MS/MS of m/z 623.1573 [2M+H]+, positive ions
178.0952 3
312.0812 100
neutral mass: 311.0740
formula: C13H14FN3O3S
instrument: Bruker timsTOF Pro 2
collision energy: 40 eV
ccs: 222.9
